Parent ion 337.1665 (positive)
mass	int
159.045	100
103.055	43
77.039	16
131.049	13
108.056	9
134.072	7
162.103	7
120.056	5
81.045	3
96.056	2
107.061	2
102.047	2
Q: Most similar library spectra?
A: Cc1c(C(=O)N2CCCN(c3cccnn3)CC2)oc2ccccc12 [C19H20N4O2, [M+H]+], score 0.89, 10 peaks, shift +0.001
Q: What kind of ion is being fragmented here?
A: [M+H]+
Q: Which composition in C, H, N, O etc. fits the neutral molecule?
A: C19H20N4O2
Q: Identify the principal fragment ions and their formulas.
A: 162.103 C9H12N3+, 159.045 C10H7O2+, 134.072 C7H8N3+, 131.049 C9H7O+, 120.056 C6H6N3+, 108.056 C5H6N3+, 103.055 C8H7+, 77.039 C6H5+
Q: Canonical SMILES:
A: n1ncccc1N1CCCC(NC(=O)c2c(C)oc3ccccc23)C1
Q: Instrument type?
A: Bruker timsTOF Pro 2
Q: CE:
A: 60 eV
Q: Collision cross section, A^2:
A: 179.2
